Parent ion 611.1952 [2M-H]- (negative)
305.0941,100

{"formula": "C15H15FN2O4", "fragments": "305.0941 C15H14FN2O4-", "instrument": "Bruker timsTOF Pro 2", "collision_energy": "20 eV", "ccs": "230.1"}
